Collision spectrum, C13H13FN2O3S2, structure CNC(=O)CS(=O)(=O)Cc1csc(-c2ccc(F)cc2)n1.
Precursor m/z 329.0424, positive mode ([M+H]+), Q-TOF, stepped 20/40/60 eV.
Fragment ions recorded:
(192.0284,100) <C10H7FNS+>
(329.0426,26) <C13H14FN2O3S2+>
(70.9954,21)
(122.0410,15)
(194.0265,7)
(298.0006,4) <C12H9FNO3S2+>
(234.0388,3)
(165.0176,3)
(210.0391,3)
Ion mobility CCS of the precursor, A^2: 168.1
